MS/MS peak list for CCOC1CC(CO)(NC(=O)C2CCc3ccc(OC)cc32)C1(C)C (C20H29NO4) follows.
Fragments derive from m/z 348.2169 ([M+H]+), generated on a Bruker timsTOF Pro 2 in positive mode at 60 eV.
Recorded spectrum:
• 147.081,100 (C10H11O+)
• 91.054,99 (C7H7+)
• 115.054,41 (C9H7+)
• 117.070,28 (C9H9+)
• 132.057,28 (C9H8O+)
• 110.097,27 (C7H12N+)
• 107.049,22 (C7H7O+)
• 77.039,17 (C6H5+)
• 95.073,15 (C6H9N+)
• 131.049,14 (C9H7O+)
• 119.086,13 (C9H11+)
• 93.070,11 (C7H9+)
• 94.066,11 (C6H8N+)
• 104.062,9 (C8H8+)
• 103.054,7 (C8H7+)
• 111.081,5 (C7H11O+)
• 128.062,5 (C10H8+)
• 79.054,4 (C6H7+)
• 129.070,4 (C10H9+)
• 80.050,3 (C5H6N+)
Collision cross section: 180.5
